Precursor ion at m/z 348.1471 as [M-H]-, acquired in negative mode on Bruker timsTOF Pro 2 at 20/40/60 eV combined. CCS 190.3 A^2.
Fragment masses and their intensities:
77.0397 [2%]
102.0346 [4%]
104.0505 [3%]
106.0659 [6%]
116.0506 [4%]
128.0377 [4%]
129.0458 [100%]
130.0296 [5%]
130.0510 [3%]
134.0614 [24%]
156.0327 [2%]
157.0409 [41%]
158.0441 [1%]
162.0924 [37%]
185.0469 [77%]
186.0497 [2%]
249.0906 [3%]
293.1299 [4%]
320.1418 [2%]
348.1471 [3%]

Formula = C19H19N5O2
Groups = amide; benzene ring
Smiles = c1cccc(N(C(=O)Cc2ccc(-n3cnnn3)cc2)C2CCOC2)c1
